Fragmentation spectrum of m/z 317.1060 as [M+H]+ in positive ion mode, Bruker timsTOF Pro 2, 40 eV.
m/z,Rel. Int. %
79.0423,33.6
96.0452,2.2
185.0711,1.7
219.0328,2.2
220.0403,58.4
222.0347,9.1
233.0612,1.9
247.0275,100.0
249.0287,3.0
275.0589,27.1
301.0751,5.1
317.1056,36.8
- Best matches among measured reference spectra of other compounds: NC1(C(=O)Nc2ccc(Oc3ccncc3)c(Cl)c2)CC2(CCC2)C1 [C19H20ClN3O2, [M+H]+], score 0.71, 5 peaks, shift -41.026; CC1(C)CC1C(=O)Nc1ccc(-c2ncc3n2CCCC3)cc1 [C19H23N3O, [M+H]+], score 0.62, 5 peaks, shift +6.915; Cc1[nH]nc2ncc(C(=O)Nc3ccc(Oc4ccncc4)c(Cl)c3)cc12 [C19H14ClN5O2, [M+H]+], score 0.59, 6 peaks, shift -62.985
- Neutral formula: C17H17ClN2O2
- Give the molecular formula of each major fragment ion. 301.0751 C16H14ClN2O2+; 275.0589 C14H12ClN2O2+; 247.0275 C12H8ClN2O2+; 220.0403 C14H6NO2+; 79.0423 C5H5N+
- Please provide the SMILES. CC(C(=O)Nc1ccc(Oc2ccncc2)c(Cl)c1)C1CC1
